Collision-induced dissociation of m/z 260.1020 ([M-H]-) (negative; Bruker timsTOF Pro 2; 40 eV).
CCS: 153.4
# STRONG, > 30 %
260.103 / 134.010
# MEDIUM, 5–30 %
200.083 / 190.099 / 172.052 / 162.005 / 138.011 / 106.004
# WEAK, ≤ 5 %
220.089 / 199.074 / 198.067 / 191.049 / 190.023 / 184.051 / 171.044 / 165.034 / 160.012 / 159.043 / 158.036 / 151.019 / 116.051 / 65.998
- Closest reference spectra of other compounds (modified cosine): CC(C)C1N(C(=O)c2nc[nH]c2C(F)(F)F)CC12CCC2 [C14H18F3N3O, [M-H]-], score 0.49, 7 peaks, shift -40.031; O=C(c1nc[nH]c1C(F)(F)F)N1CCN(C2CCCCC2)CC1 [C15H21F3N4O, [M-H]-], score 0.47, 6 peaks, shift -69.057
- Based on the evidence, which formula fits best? C11H14F3N3O
- Which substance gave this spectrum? 1-[5-(trifluoromethyl)-1H-pyrazole-4-carbonyl]azepane
- Identify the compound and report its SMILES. O=C(c1cn[nH]c1C(F)(F)F)N1CCCCCC1
